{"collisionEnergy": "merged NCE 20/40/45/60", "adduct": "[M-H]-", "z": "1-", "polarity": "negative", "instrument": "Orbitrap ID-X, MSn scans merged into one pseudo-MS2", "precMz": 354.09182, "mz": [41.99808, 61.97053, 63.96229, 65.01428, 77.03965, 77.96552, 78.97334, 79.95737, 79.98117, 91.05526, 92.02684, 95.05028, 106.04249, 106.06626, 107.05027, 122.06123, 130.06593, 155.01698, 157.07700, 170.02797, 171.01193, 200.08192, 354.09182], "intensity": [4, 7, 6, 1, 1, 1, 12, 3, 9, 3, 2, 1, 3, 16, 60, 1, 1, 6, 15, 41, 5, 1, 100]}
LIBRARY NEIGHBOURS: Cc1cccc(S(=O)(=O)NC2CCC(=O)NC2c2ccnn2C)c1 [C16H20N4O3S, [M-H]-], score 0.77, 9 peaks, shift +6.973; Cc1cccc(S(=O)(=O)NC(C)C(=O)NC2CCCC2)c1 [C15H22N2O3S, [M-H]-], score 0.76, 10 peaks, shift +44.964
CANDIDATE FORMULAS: C18H17N3O3S (+0.1 ppm), C16H11F2N7O (-0.6 ppm), C16H19F2N3S2 (+0.7 ppm), C13H17F4N3O2S (+3.8 ppm), C15H15F6NO2 (-4.5 ppm); 48 CHNOPSFCl formulas within 5 ppm
FORMULA: C18H17N3O3S
FRAGMENTS: 170.02797 C7H8NO2S-, 157.07700 C10H9N2-, 78.97334 HNO2S-
RDBE: 12
SMILES: Cc1ccc(S(=O)(=O)NC(=O)c2ccn(Cc3ccccc3)n2)cc1
